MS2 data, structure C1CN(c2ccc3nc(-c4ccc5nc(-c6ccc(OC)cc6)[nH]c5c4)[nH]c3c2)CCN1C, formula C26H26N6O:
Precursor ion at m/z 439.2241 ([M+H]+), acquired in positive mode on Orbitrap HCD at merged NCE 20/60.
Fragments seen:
439.224 (999, C26H27N6O+), 424.202 (141, C25H24N6O+), 396.207 (220), 382.167 (97, C23H20N5O+), 368.151 (66, C22H18N5O+), 367.144 (68, C22H17N5O+), 365.128 (29, C22H15N5O+), 354.136 (75, C21H16N5O+), 340.132 (29, C21H16N4O+), 339.149 (106), 337.133 (53), 133.076 (41), 131.061 (27), 72.081 (49, C4H10N+), 70.065 (71, C4H8N+), 58.065 (74, C3H8N+)
